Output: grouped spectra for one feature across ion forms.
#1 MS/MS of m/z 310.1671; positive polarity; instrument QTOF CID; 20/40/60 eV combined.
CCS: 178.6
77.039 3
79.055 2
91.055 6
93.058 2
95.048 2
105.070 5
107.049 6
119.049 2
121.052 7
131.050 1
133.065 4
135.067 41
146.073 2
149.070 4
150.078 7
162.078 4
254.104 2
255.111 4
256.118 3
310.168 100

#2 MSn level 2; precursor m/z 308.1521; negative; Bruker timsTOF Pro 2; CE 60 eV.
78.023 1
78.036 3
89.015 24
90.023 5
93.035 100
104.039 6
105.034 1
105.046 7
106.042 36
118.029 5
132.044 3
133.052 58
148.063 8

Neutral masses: 309.1598 from 310.1671 as [M+H]+; 309.1594 from 308.1521 as [M-H]-.
{"formula": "C17H19N5O", "fragments": "from the [M+H]+ precursor, 150.078 C6H8N5+; 135.067 C6H7N4+; 121.052 C5H5N4+; 107.049 C7H7O+; 91.055 C7H7+", "smiles": "Cc1nnc2ccc(NCc3ccccc3OCC3CC3)nn12"}
